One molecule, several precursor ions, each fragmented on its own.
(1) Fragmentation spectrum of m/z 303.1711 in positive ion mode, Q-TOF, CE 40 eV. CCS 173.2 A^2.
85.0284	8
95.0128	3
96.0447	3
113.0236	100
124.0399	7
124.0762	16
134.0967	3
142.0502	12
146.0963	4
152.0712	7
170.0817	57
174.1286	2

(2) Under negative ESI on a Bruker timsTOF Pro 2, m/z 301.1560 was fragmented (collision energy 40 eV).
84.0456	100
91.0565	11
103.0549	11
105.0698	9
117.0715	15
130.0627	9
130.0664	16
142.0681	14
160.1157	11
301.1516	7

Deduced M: 302.1638 from 303.1711 as [M+H]+; 302.1633 from 301.1560 as [M-H]-.
{"formula": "C17H22N2O3", "fragments": "from the [M+H]+ precursor, 170.0817 C8H12NO3+; 142.0502 C6H8NO3+; 124.0762 C7H10NO+; 113.0236 C5H5O3+; 85.0284 C4H5O2+", "smiles": "O=C(O)C1CC1C(=O)NCCCN1CCc2ccccc2C1"}
